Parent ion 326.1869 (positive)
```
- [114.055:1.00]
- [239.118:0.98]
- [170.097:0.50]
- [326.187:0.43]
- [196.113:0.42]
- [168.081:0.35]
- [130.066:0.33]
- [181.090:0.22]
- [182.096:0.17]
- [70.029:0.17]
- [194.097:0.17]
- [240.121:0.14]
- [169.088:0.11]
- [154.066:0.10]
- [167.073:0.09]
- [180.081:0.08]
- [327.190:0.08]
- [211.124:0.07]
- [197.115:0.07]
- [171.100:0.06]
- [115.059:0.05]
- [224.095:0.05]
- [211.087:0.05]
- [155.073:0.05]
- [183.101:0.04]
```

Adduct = [M+H]+
Formula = C19H23N3O2
Neutral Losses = C4H9NO (morpholine) to 239.118
Rdbe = 10
Smiles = O=C(N1CCOCC1)N1CCC(c2ccnc3ccccc23)CC1
Instrument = Bruker timsTOF Pro 2
Collision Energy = 40 eV
Ccs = 183.6
